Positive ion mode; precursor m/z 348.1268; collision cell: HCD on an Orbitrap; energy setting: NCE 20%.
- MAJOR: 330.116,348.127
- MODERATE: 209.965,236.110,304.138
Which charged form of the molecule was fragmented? [M+H]+
Give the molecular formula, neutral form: C18H21NO4S
Exercise: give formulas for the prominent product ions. 330.116 C18H20NO3S+; 304.138 C17H22NO2S+; 236.110 C13H18NOS+
In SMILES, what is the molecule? CC(C)(C)C1CCc2c(sc(NC(=O)c3ccco3)c2C(=O)O)C1
Structure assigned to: CaCCinh-A01
